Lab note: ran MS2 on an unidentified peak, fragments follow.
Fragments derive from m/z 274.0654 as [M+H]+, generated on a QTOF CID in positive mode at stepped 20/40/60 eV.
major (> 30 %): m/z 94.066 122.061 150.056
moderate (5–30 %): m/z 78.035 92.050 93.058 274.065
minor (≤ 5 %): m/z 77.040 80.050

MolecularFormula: C13H11N3O2S. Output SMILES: Cc1ccn(Cc2nc(-c3ccsc3)no2)c(=O)c1.
